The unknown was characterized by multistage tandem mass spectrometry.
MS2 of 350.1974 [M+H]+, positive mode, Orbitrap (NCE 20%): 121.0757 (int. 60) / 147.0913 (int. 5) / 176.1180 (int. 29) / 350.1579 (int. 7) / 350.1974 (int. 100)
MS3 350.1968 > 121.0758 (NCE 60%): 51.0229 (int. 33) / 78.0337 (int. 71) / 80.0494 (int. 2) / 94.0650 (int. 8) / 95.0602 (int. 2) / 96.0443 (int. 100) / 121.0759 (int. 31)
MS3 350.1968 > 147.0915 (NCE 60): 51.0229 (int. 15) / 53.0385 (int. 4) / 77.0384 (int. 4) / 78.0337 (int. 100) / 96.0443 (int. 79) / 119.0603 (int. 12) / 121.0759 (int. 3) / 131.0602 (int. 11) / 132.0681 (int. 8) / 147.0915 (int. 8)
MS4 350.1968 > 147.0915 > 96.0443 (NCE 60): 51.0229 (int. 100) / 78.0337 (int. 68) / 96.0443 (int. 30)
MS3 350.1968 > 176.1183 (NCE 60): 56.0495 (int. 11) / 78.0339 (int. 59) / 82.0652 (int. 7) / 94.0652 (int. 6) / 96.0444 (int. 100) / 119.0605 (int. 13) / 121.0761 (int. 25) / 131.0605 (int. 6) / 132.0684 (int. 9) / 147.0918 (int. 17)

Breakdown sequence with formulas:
C20H24N5O+ -(C13H15N3O)-> C7H9N2+
C20H24N5O+ -(C11H13N3O)-> C9H11N2+
C20H24N5O+ -(C10H10N2O)-> C10H14N3+
Question: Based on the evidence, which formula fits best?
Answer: C20H23N5O
Question: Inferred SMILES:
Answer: n1ccccc1N1CCN(CC(=O)N2N=CCC2c2ccccc2)CC1
